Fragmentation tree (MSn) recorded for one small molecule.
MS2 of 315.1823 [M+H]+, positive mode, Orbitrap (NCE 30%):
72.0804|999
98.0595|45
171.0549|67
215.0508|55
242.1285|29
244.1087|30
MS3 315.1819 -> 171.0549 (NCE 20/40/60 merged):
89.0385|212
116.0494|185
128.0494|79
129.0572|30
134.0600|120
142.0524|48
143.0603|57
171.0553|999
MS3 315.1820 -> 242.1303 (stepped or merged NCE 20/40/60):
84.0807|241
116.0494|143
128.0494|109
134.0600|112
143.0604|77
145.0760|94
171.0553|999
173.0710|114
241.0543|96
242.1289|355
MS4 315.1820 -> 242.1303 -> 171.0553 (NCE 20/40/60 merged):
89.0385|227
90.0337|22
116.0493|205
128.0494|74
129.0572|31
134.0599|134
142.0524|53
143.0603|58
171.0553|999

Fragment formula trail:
C17H23N4O2+ -(C7H16N2O)-> C10H7N2O+
{"formula": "C17H22N4O2", "smiles": "c12ccc(NC(=O)N3CCCC3)cc1ccn2CC(=O)N(C)C"}
